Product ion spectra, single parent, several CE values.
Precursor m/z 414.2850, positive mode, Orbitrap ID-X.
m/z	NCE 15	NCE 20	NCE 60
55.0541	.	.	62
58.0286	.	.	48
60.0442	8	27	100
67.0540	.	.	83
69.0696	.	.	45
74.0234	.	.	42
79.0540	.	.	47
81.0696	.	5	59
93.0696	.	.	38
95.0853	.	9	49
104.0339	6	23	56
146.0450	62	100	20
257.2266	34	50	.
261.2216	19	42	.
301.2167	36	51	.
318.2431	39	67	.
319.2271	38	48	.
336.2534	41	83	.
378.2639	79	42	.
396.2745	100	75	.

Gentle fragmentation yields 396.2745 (C22H38NO5+) as the main ion, while stronger fragmentation makes 60.0442 (C2H6NO+) the main ion.
Question: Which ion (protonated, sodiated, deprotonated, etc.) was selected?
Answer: [M+H-H2O]+
Question: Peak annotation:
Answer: 396.2745 C22H38NO5+, 378.2639 C22H36NO4+, 336.2534 C20H34NO3+, 319.2271 C20H31O3+, 318.2431 C20H32NO2+, 301.2167 C20H29O2+, 261.2216 C18H29O+, 146.0450 C5H8NO4+
Question: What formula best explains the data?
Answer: C22H41NO7
Question: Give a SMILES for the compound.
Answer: C(C)(=O)OC(C(O)C=CCCCCCCC(O)CCCCCC)C(O)C(N)C(=O)O
Question: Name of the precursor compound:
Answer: Fumifungin
Question: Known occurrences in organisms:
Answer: Aspergillus fumigatus
